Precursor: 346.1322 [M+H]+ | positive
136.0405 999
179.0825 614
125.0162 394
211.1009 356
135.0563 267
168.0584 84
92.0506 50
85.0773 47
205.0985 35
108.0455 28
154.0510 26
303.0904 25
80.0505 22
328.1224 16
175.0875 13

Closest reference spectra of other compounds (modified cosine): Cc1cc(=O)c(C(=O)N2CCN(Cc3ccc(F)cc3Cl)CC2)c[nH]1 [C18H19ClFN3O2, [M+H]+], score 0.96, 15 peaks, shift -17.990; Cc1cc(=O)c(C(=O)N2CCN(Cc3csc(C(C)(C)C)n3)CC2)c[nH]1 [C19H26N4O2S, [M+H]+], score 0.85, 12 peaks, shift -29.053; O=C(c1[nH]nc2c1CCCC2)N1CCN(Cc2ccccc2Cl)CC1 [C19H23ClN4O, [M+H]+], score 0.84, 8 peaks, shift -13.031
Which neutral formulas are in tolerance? C18H20ClN3O2 (+1.5 ppm), C13H25F2NO3S2 (+1.5 ppm), C10H24ClN5O4S (+3.4 ppm); 64 CHNOPSFCl formulas within 10 ppm
Neutral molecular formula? C18H20ClN3O2
Label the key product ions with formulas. 211.1009 C11H16ClN2+, 168.0584 C9H11ClN+, 136.0405 C7H6NO2+, 125.0162 C7H6Cl+, 92.0506 C6H6N+
Structure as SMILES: Cc1cc(=O)c(C(=O)N2CCN(Cc3cccc(Cl)c3)CC2)c[nH]1
Instrument: Bruker timsTOF Pro 2
CE: 40 eV
CCS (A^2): 180.8
